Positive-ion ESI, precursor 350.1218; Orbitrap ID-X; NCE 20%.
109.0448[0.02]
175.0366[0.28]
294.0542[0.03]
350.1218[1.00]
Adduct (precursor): [M+H]+. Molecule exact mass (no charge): 349.1150. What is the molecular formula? C16H14F3N5O. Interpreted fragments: 175.0366 C8H6F3O+. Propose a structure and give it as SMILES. Cc1cnn(-c2cc(NCc3ccccc3OC(F)(F)F)ncn2)c1. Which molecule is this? 6-(4-methyl-1H-pyrazol-1-yl)-N-{[2-(trifluoromethoxy)phenyl]methyl}pyrimidin-4-amine.
